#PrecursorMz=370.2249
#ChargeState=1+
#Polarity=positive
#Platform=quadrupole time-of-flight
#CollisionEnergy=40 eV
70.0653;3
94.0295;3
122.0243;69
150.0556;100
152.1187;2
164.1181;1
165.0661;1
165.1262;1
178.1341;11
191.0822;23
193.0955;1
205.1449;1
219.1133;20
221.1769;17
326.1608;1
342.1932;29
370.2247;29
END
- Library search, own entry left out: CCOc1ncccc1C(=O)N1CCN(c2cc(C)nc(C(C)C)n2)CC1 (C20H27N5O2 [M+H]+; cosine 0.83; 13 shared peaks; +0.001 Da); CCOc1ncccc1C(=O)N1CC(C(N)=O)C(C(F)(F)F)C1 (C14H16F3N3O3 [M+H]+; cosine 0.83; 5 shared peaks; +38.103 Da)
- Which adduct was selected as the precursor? [M+H]+
- Neutral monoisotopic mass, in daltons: 369.2165
- Elemental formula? C20H27N5O2
- Precursor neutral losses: C2H4 (ethylene) to 342.1932
- Assigned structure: CCOc1ccc(C(=O)N2CCN(c3cc(C)nc(C(C)C)n3)CC2)cn1
